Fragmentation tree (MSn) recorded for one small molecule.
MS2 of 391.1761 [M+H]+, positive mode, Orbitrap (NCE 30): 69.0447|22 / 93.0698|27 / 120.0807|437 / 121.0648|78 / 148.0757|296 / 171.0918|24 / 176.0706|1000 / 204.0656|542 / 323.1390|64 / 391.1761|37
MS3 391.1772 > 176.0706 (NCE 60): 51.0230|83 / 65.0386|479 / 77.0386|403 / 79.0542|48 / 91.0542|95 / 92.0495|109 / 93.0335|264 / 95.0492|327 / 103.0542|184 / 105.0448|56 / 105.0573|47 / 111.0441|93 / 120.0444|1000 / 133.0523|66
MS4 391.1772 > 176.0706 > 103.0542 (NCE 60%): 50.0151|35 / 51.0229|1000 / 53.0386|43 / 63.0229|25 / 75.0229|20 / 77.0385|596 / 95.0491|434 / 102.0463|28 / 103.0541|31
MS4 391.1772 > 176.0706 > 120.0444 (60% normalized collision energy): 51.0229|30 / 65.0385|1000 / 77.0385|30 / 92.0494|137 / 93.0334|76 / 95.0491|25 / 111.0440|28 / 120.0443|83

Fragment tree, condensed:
C22H23N4O3+ -(C12H13N3O)-> C10H10NO2+ -(C2H3NO2)-> C8H7+
C22H23N4O3+ -(C12H13N3O)-> C10H10NO2+ -(C3H4O)-> C7H6NO+
Top-ranked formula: C22H22N4O3. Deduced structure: CC1Oc2ccccc2N(CC(=O)NCc2ccccc2Cn2ccnc2)C1=O.
